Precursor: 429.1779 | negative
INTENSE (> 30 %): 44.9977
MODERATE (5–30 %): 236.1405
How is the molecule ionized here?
[M+HCOO]-
MolecularFormula:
C20H24N4O4
Canonical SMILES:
O=C(NCC1CC1)C1CCCN(C(=O)Cn2nc(-c3ccccc3)oc2=O)C1
MS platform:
Orbitrap ID-X
Collision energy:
NCE 20
